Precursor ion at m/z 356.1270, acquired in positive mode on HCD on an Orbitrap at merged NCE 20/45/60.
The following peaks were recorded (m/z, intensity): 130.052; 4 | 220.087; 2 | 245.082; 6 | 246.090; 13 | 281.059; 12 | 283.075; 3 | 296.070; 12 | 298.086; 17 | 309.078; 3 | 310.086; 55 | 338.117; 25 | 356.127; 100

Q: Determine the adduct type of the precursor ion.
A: [M+H]+
Q: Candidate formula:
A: C18H18ClN5O
Q: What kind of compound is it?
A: Aniline and substituted anilines
Q: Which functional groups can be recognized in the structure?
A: alcohol, aniline nitrogen, benzene ring, pyridine, pyrimidine, aryl chloride
Q: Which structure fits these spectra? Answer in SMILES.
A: OCCCNc1cc(-c2ccnc(Nc3cccc(Cl)c3)n2)ccn1
